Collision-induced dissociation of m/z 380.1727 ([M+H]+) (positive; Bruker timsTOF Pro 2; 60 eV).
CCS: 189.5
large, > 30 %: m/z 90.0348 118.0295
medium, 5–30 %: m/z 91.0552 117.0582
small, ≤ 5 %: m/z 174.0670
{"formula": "C20H21N5O3", "smiles": "c1(C(=O)N2CC(C(=O)N(C)C)Oc3ccccc32)ccc2c(c1)nnn2CC"}
